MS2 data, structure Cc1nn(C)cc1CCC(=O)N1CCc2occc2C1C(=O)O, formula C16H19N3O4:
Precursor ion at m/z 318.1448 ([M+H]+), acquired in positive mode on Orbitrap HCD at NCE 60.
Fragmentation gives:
**LARGE (above 30% of base peak)** 109.0757 [C6H9N2+]
**MEDIUM (5-30%)** 122.0597 [C7H8NO+] 68.0492 [C4H6N+] 55.0176 [C3H3O+]
**SMALL (below 5%)** 169.0970 151.0863 [C8H11N2O+] 139.0388 [C7H7O3+] 97.0757 [C5H9N2+] 95.0488 [C6H7O+]
